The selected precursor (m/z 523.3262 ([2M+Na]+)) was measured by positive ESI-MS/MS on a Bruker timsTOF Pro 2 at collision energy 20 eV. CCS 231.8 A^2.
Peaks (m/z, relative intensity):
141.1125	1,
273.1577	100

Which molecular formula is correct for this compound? C14H22N2O2. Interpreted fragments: 273.1577 C14H22N2NaO2+.
